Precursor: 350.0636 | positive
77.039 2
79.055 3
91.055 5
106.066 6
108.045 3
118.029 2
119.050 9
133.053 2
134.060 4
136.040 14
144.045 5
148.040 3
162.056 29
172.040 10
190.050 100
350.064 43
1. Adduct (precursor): [M+H]+
2. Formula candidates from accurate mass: C10H16ClF3N3O3P (-1.9 ppm), C15H15N3O3S2 (+2.4 ppm), C10H13FN5O6P (-6.9 ppm); 107 CHNOPSFCl formulas within 10 ppm
3. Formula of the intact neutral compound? C15H15N3O3S2
4. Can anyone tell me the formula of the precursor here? C15H16N3O3S2+
5. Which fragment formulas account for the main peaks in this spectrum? 190.050 C10H8NO3+, 162.056 C9H8NO2+, 136.040 C7H6NO2+
6. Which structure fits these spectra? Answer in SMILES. CSc1sc(NC(=O)c2cccc3c2OC(C)C(=O)N3)nc1C
7. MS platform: Bruker timsTOF Pro 2
8. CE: 20/40/60 eV combined
9. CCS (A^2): 179.7
